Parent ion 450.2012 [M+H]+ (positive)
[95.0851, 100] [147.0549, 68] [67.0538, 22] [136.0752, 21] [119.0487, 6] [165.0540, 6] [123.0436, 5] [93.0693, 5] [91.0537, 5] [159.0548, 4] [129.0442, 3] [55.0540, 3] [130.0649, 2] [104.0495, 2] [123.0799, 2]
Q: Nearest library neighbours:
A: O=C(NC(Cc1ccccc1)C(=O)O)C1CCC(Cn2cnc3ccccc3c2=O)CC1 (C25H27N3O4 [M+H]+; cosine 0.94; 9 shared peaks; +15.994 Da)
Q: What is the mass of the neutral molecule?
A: 449.1951
Q: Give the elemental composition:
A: C25H27N3O5
Q: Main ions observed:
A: 165.0540 C9H9O3+, 147.0549 C8H7N2O+, 136.0752 C8H10NO+, 119.0487 C8H7O+, 95.0851 C7H11+, 93.0693 C7H9+, 91.0537 C7H7+, 67.0538 C5H7+
Q: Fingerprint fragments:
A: 136.0752 = tyrosine immonium; 91.0537 = benzyl/tropylium
Q: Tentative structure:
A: O=C(NC(Cc1ccc(O)cc1)C(=O)O)C1CCC(Cn2cnc3ccccc3c2=O)CC1
Q: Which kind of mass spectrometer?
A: Orbitrap ID-X
Q: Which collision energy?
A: NCE 60
